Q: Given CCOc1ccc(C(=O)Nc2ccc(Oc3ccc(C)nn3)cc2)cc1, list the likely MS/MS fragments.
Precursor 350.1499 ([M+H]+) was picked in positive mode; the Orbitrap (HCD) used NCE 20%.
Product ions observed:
over 30%: m/z 350.1497 [C20H20N3O3+]
5 to 30%: m/z 149.0596 [C9H9O2+] 228.0769 [C12H10N3O2+] 332.1395 [C20H18N3O2+]
up to 5%: m/z 240.1020 [C15H14NO2+]
